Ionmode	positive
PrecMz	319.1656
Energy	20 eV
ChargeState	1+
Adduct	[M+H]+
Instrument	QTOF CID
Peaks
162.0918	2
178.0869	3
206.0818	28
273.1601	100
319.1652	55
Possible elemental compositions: C8H24FN6O4P (+0.8 ppm), C17H22N2O4 (+1.2 ppm), C16H25F2O2P (+7.2 ppm), C7H21ClF2N10 (-7.5 ppm), C13H18N8O2 (+9.6 ppm); 33 CHNOPSFCl formulas within 10 ppm. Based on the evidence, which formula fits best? C17H22N2O4. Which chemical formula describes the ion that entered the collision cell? C17H23N2O4+. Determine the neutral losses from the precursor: CH2O2 (formic acid (or H2O + CO)) to 273.1601. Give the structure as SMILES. O=C(O)C1c2ccccc2OCCN1CC(=O)N1CCCCC1. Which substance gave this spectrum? 4-[2-oxo-2-(piperidin-1-yl)ethyl]-2,3,4,5-tetrahydro-1,4-benzoxazepine-5-carboxylic acid.
